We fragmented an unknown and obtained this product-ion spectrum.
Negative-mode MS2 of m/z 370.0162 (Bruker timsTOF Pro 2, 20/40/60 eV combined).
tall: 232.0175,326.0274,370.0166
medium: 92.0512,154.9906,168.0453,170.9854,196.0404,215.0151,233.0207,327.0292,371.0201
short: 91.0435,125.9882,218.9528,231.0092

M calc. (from [M-H]-): 370.0162 + 1.0073 = 371.0235 Da
Entry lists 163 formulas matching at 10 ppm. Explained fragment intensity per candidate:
C14H12ClFN3O4P -0.9 ppm, 88%
C15H14ClNO6S +1.2 ppm, 86%
C14H14NO7PS +1.7 ppm, 88%
C15H10N5O3PS -1.9 ppm, 88%
C9H9F3N5O6P -2.1 ppm, 88%
Fragment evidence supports C15H14ClNO6S and C14H14NO7PS equally; accepted formula C15H14ClNO6S at +1.2 ppm with RDBE 9.
Fragment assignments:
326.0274 C14H13ClNO4S-, loss of carbon dioxide (CO2)
218.9528 C7H4ClO4S-, loss of C8H9NO2
154.9906 C7H4ClO2-, loss of C8H9NO4S
92.0512 C6H6N-, loss of C9H7ClO6S
91.0435 C6H5N-, loss of C9H8ClO6S
Each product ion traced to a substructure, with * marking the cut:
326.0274 *c1ccccc1NS(=O)(=O)c1cc(OC)c(Cl)cc1OC
92.0512 *Nc1ccccc1*
91.0435 *Nc1ccccc1*
Answer: 2-(4-chloro-2,5-dimethoxybenzenesulfonamido)benzoic acid; C15H14ClNO6S; COc1cc(S(=O)(=O)Nc2ccccc2C(=O)O)c(OC)cc1Cl
